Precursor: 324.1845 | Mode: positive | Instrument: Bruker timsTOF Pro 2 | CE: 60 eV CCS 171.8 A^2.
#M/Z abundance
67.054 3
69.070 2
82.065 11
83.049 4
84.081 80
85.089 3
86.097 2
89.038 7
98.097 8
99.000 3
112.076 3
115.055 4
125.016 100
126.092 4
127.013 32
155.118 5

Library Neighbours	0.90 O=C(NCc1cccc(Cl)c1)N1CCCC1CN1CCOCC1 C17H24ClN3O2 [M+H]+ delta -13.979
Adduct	[M+H]+
Neutral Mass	323.1764
Formula	C17H26ClN3O
Fragments	125.016 C7H6Cl+; 84.081 C5H10N+; 82.065 C5H8N+
Smiles	CN(C)CC1CCN(C(=O)NCCCc2ccccc2Cl)C1
